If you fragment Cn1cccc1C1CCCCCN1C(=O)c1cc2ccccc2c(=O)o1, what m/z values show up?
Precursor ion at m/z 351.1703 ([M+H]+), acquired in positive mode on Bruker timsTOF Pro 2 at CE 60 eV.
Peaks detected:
79.0551 <8> = C6H7+
89.0392 <100> = C7H5+
93.0579 <8> = C6H7N+
94.0656 <64> = C6H8N+
108.0813 <45> = C7H10N+
117.0340 <26> = C8H5O+
120.0813 <11> = C8H10N+
145.0291 <36> = C9H5O2+
Ion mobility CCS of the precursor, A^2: 180.7
